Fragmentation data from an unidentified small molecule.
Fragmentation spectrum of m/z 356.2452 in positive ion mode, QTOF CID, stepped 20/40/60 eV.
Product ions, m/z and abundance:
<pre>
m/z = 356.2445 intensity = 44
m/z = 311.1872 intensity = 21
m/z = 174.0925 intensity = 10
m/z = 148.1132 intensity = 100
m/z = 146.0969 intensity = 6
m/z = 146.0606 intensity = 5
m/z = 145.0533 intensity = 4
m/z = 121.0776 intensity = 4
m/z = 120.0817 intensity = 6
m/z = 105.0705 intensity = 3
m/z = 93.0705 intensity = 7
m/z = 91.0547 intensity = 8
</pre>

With [M+H]+ as the ion type, we get M = 356.2452 - 1.0073 = 355.2379.
At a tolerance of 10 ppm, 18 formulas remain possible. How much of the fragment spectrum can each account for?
C17H30FN5O2 -1.2 ppm, 91%
C20H29N5O +2.0 ppm, 100%
C18H34N3O2P -2.6 ppm, 91%
Assigned: C20H29N5O; ppm error +2.0; rings + double bonds 9.
The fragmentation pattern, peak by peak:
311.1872 C18H23N4O+, loss of dimethylamine or ethylamine (C2H7N)
174.0925 C11H12NO+, loss of C9H18N4
148.1132 C10H14N+, loss of C10H16N4O
146.0969 C10H12N+, loss of C10H18N4O
120.0817 C8H10N+, loss of C12H20N4O
93.0705 C7H9+, loss of C13H21N5O
91.0547 C7H7+, loss of C13H23N5O; benzyl/tropylium
What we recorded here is 1-({4-[(dimethylamino)methyl]phenyl}methyl)-1-ethyl-3-(4,5,6,7-tetrahydro-1H-indazol-5-yl)urea, with formula C20H29N5O and SMILES CCN(Cc1ccc(CN(C)C)cc1)C(=O)NC1CCc2[nH]ncc2C1.
